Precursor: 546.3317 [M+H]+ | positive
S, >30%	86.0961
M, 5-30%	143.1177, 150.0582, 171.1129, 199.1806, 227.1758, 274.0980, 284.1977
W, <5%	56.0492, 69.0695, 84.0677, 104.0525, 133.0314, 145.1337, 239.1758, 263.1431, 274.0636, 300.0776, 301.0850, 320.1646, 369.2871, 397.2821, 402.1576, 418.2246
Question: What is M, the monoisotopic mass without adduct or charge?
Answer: 545.3247
Question: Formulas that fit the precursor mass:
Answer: C25H47N5O6S (-0.5 ppm), C32H46F2NO2P (+1.8 ppm), C31H42F3N3O2 (+2.8 ppm), C21H46F2N7O5P (-4.0 ppm); 82 CHNOPSFCl formulas within 5 ppm
Question: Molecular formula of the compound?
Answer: C25H47N5O6S
Question: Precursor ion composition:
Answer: C25H48N5O6S+
Question: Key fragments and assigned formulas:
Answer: 284.1977 C14H26N3O3+; 199.1806 C11H23N2O+; 150.0582 C5H12NO2S+; 143.1177 C7H15N2O+; 86.0961 C5H12N+
Question: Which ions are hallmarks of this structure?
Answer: 86.0961 = leucine/isoleucine immonium
Question: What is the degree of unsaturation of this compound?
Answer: 5
Question: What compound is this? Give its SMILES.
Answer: CCC(C)C(N)C(=O)NC(C(=O)NCC(=O)NC(CC(C)C)C(=O)NC(CCSC)C(=O)O)C(C)CC
Question: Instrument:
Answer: Orbitrap ID-X
Question: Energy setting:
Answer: stepped or merged NCE 20/30/60
